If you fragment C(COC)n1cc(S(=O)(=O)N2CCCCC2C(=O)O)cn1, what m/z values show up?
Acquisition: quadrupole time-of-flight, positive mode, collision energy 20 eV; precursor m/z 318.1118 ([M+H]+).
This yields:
[84.081,15] = C5H10N+ | [127.087,6] = C6H11N2O+ | [164.038,2] = C5H10NO3S+ | [189.034,15] = C6H9N2O3S+ | [272.108,100] = C11H18N3O3S+ | [274.102,5] | [318.114,11] = C12H20N3O5S+
CCS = 170.7
